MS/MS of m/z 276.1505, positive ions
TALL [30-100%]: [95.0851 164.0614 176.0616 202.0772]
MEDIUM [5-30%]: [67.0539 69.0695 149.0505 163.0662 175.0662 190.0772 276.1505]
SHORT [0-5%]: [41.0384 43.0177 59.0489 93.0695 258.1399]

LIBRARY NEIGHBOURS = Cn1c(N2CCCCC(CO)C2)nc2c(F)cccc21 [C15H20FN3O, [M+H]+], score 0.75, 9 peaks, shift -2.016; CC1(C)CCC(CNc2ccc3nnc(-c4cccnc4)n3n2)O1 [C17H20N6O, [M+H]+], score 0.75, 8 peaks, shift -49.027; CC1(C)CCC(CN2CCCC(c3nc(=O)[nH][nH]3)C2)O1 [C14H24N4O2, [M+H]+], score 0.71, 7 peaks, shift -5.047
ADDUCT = [M+H]+
FORMULA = C15H18FN3O
SMILES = CC1(C)CCC(CNc2ncnc3ccc(F)cc23)O1
INSTRUMENT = Orbitrap ID-X
COLLISION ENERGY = 45% (normalized)
